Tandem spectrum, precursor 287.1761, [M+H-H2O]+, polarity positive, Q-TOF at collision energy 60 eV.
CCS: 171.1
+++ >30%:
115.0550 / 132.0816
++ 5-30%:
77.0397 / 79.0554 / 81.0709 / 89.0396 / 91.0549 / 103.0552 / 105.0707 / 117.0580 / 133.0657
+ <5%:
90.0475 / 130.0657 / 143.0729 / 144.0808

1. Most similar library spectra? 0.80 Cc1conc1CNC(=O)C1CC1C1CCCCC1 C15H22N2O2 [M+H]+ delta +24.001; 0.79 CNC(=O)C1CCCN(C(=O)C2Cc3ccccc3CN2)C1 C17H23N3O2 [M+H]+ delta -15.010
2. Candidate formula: C17H24N2O3
3. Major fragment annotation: 133.0657 C9H9O+, 132.0816 C9H10N+, 117.0580 C8H7N+, 115.0550 C9H7+, 105.0707 C8H9+, 103.0552 C8H7+, 79.0554 C6H7+, 77.0397 C6H5+
4. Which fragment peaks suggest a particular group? 91.0549 = benzyl/tropylium; 77.0397 = phenyl
5. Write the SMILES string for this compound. c12ccccc1C(NC(=O)CNC(=O)CCC(C)C)C(O)C2
